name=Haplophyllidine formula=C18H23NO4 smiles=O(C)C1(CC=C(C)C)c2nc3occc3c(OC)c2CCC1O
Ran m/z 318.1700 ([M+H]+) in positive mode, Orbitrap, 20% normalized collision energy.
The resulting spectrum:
peaks <- data.frame(moz = c(218.0814, 230.0815, 268.1334, 286.1440),
  RelativeIntensity = c(41, 5, 4, 100),
  ann = c("C12H12NO3+", "C13H12NO3+", "C17H18NO2+", "C17H20NO3+"))
